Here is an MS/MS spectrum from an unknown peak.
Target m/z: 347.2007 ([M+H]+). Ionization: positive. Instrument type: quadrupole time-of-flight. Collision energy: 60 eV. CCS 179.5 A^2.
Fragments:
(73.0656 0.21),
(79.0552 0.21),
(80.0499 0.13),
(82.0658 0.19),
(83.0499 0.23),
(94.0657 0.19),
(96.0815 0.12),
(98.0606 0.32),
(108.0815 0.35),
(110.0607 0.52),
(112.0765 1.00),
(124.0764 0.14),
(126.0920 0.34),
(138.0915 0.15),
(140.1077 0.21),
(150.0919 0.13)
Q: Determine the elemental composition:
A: C16H30N2O4S
Q: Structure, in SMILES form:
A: CCN=S1(=O)CCC2(CC1)CN(C(=O)CC(C)(C)OC)CCO2
